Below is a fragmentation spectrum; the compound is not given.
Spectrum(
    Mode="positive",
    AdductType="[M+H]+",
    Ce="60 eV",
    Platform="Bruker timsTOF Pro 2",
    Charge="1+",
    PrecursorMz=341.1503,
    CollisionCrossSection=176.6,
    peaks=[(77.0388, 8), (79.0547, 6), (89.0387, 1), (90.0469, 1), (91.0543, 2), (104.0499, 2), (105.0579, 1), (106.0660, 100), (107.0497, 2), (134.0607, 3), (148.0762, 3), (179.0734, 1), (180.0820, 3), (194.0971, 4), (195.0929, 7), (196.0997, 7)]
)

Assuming [M+H]+, subtracting the adduct gives 341.1503 - 1.0073 = 340.1430 Da for the neutral.
Filtering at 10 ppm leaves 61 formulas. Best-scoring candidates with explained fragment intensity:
C12H20N8O2S +0.1 ppm, 100%
C19H20N2O4 +2.1 ppm, 100%
C17H17FN6O -5.2 ppm, 100%
Fragment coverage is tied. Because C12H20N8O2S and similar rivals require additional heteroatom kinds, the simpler C19H20N2O4 is chosen (+2.1 ppm; RDBE 11).
Major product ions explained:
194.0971 C14H12N+, loss of C5H9NO4
148.0762 C9H10NO+, loss of C10H11NO3
106.0660 C7H8N+, loss of C12H13NO4
79.0547 C6H7+, loss of C13H14N2O4
77.0388 C6H5+, loss of C13H16N2O4; phenyl
The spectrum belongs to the C19H20N2O4 compound COC(=O)c1ccc(C)c(NC(=O)Cc2ccc(NC(C)=O)cc2)c1.
